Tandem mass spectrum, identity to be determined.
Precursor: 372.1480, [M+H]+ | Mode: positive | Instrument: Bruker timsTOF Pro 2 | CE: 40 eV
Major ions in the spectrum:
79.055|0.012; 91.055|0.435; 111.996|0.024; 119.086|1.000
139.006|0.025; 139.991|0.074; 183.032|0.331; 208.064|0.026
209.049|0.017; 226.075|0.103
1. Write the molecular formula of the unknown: C20H22ClN3O2
2. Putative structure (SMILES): CC(C)(C(=O)N1CCN(C(=O)c2ccc(Cl)cn2)CC1)c1ccccc1
